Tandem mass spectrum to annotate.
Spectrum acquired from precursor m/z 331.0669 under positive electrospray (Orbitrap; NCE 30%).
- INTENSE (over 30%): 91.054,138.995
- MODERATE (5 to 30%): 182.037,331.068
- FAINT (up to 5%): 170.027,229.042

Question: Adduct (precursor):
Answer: [M+H]+
Question: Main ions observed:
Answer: 182.037 C9H9ClNO+; 138.995 C7H4ClO+; 91.054 C7H7+
Question: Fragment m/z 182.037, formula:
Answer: C9H9ClNO+
Question: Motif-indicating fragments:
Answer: 91.054 = benzyl/tropylium
Question: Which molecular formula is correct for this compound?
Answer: C17H15ClN2OS
Question: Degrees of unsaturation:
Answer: 11
Question: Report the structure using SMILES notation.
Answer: C(=O)(c1ccccc1Cl)N1CCN=C1SCc1ccccc1
